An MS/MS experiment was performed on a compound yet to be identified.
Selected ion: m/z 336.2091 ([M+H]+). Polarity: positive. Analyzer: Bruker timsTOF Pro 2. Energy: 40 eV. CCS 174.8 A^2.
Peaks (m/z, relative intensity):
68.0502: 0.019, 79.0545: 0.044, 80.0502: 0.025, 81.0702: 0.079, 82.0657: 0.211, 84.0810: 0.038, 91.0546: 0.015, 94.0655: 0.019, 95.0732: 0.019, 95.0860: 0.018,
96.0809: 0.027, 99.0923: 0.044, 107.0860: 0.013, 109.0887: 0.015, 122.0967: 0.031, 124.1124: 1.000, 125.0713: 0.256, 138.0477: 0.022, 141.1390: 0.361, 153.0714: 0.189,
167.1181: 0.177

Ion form [M+H]+; neutral M computed as 336.2091 - 1.0073 = 335.2018.
Mass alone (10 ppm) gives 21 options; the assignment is C18H26FN3O2, error +2.7 ppm, RDBE 7.
Explained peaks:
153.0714 C9H10FO+, loss of C9H17N3O
141.1390 C8H17N2+, loss of C10H10FNO2
125.0713 C6H9N2O+, loss of C12H18FNO
124.1124 C8H14N+, loss of C10H13FN2O2
82.0657 C5H8N+, loss of C13H19FN2O2
Substructure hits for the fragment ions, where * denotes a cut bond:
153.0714 *CCc1ccc(OC)c(F)c1
141.1390 *NC1CC(C)N(C2CC2)C1
125.0713 *C(=O)NC1CC(C)N(*)C1
124.1124 *C1CC(C)N(C2CC2)C1
Confirmed: COc1ccc(CCNC(=O)NC2CC(C)N(C3CC3)C2)cc1F (C18H26FN3O2).
